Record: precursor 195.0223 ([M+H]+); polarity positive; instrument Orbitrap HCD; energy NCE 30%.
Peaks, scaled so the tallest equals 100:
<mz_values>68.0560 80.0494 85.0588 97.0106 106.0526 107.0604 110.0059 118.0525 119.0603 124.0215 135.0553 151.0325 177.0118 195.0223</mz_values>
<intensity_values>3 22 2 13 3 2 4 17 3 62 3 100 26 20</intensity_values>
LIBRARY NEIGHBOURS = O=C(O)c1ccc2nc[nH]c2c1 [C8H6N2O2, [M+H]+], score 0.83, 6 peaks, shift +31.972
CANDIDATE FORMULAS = C8H6N2O2S (+0.1 ppm), C7H8ClFO3 (+2.2 ppm), C8H3F5 (-2.4 ppm), C6H8FO4P (+3.1 ppm)
FORMULA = C8H6N2O2S
FRAGMENTS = 177.0118 C8H5N2OS+; 151.0325 C7H7N2S+
RDBE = 7
SMILES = O=C(O)c1ccc(-c2ccn[nH]2)s1
